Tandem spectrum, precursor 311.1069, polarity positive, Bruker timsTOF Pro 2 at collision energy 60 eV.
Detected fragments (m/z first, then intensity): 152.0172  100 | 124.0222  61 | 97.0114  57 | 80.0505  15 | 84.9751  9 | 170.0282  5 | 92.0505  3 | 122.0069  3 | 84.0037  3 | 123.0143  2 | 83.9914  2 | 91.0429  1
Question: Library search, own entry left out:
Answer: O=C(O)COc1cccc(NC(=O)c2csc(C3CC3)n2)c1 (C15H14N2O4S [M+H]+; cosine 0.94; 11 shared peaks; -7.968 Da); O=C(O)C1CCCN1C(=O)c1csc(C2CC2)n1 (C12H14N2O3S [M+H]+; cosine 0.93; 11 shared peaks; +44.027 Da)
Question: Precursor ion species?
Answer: [M+H]+
Question: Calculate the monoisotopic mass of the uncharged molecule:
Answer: 310.0987
Question: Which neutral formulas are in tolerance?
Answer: C14H24ClFS2 (+1.4 ppm), C8H17F3N2O7 (+2.7 ppm), C14H18N2O4S (+2.9 ppm), C9H16ClF5N4 (+4.1 ppm), C11H16F2N2O6 (+6.4 ppm); 55 CHNOPSFCl formulas within 10 ppm
Question: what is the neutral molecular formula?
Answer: C14H18N2O4S
Question: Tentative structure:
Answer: O=C(O)CN(C(=O)c1csc(C2CC2)n1)C1CCOCC1
